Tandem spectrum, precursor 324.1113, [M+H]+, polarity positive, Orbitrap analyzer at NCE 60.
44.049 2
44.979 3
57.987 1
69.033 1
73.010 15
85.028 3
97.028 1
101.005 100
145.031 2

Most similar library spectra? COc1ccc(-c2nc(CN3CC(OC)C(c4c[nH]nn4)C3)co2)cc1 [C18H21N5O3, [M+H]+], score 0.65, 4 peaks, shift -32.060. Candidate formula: C12H21NO7S. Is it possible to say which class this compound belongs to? Lipids and lipid-like molecules / Fatty Acyls. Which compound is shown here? Entadamide-a-beta-d-glucopyranoside. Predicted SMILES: CSC=CC(=O)NCCOC1OC(CO)C(O)C(O)C1O.
